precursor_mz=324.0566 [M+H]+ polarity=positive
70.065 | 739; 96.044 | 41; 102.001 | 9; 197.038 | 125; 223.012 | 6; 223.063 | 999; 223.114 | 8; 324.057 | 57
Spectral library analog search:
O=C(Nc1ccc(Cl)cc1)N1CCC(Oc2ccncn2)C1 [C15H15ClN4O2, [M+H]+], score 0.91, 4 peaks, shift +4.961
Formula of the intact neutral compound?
C14H14ClN3O2S
What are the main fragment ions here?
223.063 C11H12ClN2O+, 197.038 C8H9N2O2S+, 70.065 C4H8N+
Are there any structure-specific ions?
70.065 = pyrrolinium (proline/pyrrolidine immonium)
Note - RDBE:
9
Structural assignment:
O=C(Nc1ccccc1Cl)N1CCC(Oc2nccs2)C1
Which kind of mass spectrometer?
Orbitrap ID-X
Which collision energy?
NCE 15%
